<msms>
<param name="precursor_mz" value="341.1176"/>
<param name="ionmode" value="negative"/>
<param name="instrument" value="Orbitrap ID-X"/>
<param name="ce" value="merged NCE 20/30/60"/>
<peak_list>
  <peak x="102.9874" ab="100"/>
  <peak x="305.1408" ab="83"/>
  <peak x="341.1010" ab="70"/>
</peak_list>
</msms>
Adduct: [M+Cl]-
Formula: C18H18N4O
Precursor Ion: C18H18ClN4O-
Fragments: 305.1408 C18H17N4O-
Smiles: c1c(C)cc(C)c(NC(=O)c2ccc(-n3cccn3)nc2)c1C
Name: N-mesityl-6-(1H-pyrazol-1-yl)nicotinamide
